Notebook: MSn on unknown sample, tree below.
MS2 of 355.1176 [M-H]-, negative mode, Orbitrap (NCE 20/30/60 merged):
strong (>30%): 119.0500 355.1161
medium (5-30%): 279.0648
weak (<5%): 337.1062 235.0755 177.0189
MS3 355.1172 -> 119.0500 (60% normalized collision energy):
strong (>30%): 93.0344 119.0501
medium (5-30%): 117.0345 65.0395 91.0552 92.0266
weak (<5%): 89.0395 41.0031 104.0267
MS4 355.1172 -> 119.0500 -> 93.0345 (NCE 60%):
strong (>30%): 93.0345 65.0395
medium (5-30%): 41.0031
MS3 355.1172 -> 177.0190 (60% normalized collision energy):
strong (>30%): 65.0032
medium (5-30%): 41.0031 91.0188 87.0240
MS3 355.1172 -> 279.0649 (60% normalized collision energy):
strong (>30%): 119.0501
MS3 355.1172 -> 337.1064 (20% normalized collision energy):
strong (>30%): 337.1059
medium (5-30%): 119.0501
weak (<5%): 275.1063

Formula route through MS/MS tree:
C20H19O6- -(C12H12O5)-> C8H7O- -(C2H2)-> C6H5O-
C20H19O6- -(C11H14O2)-> C9H5O4-
C20H19O6- -(C3H8O2)-> C17H11O4-
C20H19O6- -(H2O)-> C20H17O5-
formula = C20H20O6
smiles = CC(C)(O)C1Oc2cc3c(cc2C1O)C(=O)CC(c1ccc(O)cc1)O3
